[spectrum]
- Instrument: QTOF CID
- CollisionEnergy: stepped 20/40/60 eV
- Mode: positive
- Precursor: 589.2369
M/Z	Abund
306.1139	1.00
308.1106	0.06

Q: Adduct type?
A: [2M+Na]+
Q: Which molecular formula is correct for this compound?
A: C14H21NO3S
Q: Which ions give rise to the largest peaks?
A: 306.1139 C14H21NNaO3S+
Q: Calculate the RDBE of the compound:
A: 5
